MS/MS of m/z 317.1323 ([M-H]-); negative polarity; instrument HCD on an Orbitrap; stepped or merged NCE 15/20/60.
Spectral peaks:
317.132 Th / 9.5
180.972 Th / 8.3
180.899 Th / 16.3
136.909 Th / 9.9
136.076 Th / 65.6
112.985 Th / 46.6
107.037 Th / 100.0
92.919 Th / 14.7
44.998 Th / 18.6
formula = C17H22N2O2S
smiles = CCOc1ccc(NC(=O)NCC(C)(C)c2ccsc2)cc1
